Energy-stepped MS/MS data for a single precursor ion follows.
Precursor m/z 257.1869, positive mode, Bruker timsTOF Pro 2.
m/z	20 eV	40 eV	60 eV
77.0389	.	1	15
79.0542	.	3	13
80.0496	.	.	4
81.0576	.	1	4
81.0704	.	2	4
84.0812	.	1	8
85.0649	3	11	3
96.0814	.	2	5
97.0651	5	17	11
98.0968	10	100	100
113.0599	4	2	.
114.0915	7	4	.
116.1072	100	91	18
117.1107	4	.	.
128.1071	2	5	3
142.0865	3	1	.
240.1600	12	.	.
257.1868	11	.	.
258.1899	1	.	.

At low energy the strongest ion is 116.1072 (C6H14NO+), but at high energy 98.0968 (C6H12N+) outgrows it.
{"adduct": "[M+H]+", "fragments": "240.1600 C13H22NO3+, 116.1072 C6H14NO+, 98.0968 C6H12N+, 97.0651 C6H9O+, 85.0649 C5H9O+, 79.0542 C6H7+, 77.0389 C6H5+", "formula": "C13H24N2O3", "smiles": "CC1CN(C(=O)C2(CN)CCOCC2)CC(C)O1"}
